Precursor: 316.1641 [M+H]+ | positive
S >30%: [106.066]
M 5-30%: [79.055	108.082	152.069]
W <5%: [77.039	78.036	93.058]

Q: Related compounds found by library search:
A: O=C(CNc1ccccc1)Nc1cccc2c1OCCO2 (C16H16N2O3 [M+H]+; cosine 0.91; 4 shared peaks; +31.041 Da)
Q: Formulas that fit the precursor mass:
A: C10H26FN5OS2 (+1.7 ppm), C15H20F3N3O (+3.1 ppm), C13H25N5S2 (+5.3 ppm), C14H22FN3O4 (-8.3 ppm); 32 CHNOPSFCl formulas within 10 ppm
Q: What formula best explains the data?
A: C15H20F3N3O
Q: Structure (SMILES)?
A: CC(=O)N1CC(NCc2cccnc2C)CCC1C(F)(F)F
Q: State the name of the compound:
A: 1-(5-{[(2-methylpyridin-3-yl)methyl]amino}-2-(trifluoromethyl)piperidin-1-yl)ethan-1-one
Q: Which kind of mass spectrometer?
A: Bruker timsTOF Pro 2
Q: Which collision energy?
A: 40 eV
Q: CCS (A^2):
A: 167.4
